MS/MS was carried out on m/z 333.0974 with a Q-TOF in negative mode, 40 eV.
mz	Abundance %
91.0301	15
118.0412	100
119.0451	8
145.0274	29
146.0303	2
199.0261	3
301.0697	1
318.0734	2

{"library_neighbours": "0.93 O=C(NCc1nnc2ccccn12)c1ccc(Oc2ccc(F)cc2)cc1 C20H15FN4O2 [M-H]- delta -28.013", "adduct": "[M-H]-", "formula": "C16H13F3N4O", "groups": "amide, benzene ring, pyridine, trifluoromethyl", "smiles": "CC(NC(=O)c1ccc2nncn2c1)c1cccc(C(F)(F)F)c1"}
